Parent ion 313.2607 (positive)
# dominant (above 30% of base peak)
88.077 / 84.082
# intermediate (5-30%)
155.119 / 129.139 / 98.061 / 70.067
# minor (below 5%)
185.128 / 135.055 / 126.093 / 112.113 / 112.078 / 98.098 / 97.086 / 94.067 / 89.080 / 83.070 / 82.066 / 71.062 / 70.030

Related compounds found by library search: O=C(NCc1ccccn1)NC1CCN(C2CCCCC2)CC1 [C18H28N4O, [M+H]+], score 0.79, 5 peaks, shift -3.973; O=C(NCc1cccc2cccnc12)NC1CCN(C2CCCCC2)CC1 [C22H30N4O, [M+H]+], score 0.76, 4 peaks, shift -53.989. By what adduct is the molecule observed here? [M+H]+. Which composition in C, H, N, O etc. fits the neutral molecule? C16H32N4O2. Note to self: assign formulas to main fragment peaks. 155.119 C8H15N2O+, 135.055 C7H7N2O+, 129.139 C7H17N2+, 98.061 C5H8NO+, 88.077 C4H10NO+, 84.082 C5H10N+, 82.066 C5H8N+, 70.067 C4H8N+. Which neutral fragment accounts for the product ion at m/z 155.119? C8H18N2O. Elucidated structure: CN(C)CC1CCN(C(=O)NCC(C)(C)N2CCOCC2)C1. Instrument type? Bruker timsTOF Pro 2. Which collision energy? 60 eV. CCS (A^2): 181.3.
